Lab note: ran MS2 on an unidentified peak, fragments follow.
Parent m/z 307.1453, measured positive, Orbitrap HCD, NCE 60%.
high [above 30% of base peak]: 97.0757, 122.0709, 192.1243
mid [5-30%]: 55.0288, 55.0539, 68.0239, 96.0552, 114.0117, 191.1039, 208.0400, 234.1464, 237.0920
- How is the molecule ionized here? [M+H]+
- Determine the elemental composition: C12H18N8S
- Structure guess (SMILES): CCNc1nc(N2CCCC2)nc(-n2cnc(SC)n2)n1
- What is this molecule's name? N-ETHYL-4-[3-(METHYLSULFANYL)-1H-1,2,4-TRIAZOL-1-YL]-6-(PYRROLIDIN-1-YL)-1,3,5-TRIAZIN-2-AMINE
